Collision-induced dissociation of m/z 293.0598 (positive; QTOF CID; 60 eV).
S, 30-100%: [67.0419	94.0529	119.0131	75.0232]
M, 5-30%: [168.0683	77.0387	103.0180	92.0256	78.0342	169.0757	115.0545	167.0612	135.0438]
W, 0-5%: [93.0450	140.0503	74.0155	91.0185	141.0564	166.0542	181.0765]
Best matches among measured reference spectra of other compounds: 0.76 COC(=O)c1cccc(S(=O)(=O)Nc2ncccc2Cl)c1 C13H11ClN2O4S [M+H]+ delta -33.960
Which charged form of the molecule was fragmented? [M+H]+
Anyone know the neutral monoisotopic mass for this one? 292.0518
Formulas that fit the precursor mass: C13H12N2O4S (+2.6 ppm), C12H14ClFO5 (+3.9 ppm), C8H13ClN6O2S (+5.5 ppm), C8H18FO6PS (-7.0 ppm); 61 CHNOPSFCl formulas within 10 ppm
MolecularFormula: C13H12N2O4S
Give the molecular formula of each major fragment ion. 119.0131 C7H3O2+; 94.0529 C5H6N2+; 75.0232 C6H3+
What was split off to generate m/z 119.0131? C6H10N2O2S
Substructure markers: 77.0387 = phenyl
Best-matching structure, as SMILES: c1ccc(C(=O)OC)cc1S(=O)(=O)Nc1ccccn1
Title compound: methyl 3-[(pyridin-2-yl)sulfamoyl]benzoate
